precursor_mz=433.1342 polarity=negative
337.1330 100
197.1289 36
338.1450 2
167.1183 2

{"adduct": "[M+HCOO]-", "formula": "C18H23ClF2N2O3", "smiles": "O=C(NCc1cc(Cl)ccc1OC(F)F)C1COCCN1C1CCCC1", "name": "N-{[5-chloro-2-(difluoromethoxy)phenyl]methyl}-4-cyclopentylmorpholine-3-carboxamide", "instrument": "Bruker timsTOF Pro 2", "collision_energy": "40 eV", "ccs": "193.2"}
